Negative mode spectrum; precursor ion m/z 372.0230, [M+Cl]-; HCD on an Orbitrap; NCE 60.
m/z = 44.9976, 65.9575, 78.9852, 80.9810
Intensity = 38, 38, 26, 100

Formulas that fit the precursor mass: C16H16ClNO3S (-1.0 ppm), C17H11F4NS (-3.7 ppm), C9H12F5N3O3S (+4.9 ppm); 47 CHNOPSFCl formulas within 5 ppm. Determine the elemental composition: C16H16ClNO3S. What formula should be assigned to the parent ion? C16H16Cl2NO3S-. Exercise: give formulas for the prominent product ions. 80.9810 C4HS-. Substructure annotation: amide; ketone; benzene ring; thiophene; aryl chloride. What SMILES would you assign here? c1cc(Cl)ccc1OCC(=O)NCCc1ccc(C(C)=O)s1.
